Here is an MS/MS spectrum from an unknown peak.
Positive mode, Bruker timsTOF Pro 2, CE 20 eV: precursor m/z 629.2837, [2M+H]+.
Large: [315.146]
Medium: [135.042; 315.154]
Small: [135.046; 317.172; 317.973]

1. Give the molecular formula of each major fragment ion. 315.146 C16H19N4O3+
2. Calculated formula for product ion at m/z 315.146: C16H19N4O3+
3. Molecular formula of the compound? C16H18N4O3
4. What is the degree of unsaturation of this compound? 10
5. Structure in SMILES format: COc1ccc(C(=O)NCCNC(=O)c2cncnc2C)cc1
